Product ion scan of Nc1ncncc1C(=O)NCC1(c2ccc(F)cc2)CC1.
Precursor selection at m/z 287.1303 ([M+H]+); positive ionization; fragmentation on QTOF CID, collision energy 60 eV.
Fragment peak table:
strong (>30%): 101.0395 109.0457 [C7H6F+] 121.0463 [C8H6F+]
medium (5-30%): 68.0145 75.0241 83.0303 95.0265 122.0358 [C5H4N3O+] 128.0634 129.0455 133.0454 [C9H6F+] 134.0537 [C9H7F+]
CCS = 168.7
